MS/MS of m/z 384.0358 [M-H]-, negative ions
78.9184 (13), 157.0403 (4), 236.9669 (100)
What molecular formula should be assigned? C18H16BrN3O2
Ion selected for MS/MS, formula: C18H15BrN3O2-
Main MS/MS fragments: 236.9669 C9H6BrN2O-, 157.0403 C9H5N2O-, 78.9184 Br-
Structure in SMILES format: O=C(Cc1nc2ccc(Br)cc2c(=O)[nH]1)NCCc1ccccc1
Identify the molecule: 2-(6-bromo-4-oxo-3,4-dihydroquinazolin-2-yl)-N-(2-phenylethyl)acetamide
Instrument: Bruker timsTOF Pro 2
Collision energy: 40 eV
CCS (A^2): 182.1
